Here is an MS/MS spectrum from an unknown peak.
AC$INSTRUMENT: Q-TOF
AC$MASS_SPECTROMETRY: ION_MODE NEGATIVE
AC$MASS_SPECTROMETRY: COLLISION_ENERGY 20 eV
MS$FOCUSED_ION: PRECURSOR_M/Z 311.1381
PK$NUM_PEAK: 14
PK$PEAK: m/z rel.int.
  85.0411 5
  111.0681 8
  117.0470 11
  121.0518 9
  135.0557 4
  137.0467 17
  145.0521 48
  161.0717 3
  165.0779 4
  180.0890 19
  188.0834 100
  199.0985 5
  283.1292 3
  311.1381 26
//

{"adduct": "[M-H]-", "neutral_mass": "312.1447", "precursor_ion": "C14H15N8O-", "formula": "C14H16N8O", "rdbe": "11", "groups": "amide, benzene ring", "name": "N-[(5-methyl-1H-1,2,4-triazol-3-yl)methyl]-2-(5-phenyl-2H-1,2,3,4-tetrazol-2-yl)propanamide", "smiles": "n1nc(-c2ccccc2)nn1C(C)C(=O)NCc1n[nH]c(C)n1"}
